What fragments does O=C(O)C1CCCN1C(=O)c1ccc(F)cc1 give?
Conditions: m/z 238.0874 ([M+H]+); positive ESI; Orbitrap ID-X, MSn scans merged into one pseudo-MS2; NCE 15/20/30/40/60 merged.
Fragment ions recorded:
[[70.0649,35] [C4H8N+];[74.0150,14] [C6H2+];[75.0229,72] [C6H3+];[113.0396,48];[123.0240,100] [C7H4FO+];[192.0819,32] [C11H11FNO+];[238.0876,20] [C12H13FNO3+]]
